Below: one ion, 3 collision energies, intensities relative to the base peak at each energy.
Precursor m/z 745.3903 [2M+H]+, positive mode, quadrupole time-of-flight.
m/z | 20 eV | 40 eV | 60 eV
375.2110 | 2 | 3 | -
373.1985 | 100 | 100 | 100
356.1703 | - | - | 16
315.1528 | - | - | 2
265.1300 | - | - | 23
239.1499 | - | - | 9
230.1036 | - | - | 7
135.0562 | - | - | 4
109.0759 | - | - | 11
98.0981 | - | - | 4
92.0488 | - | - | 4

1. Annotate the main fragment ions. 373.1985 C18H25N6O3+; 265.1300 C12H17N4O3+; 109.0759 C6H9N2+
2. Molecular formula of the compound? C18H24N6O3
3. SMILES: CC1CN(C(=O)Cn2cc(NC(=O)NCc3cccnc3)cn2)CC(C)O1
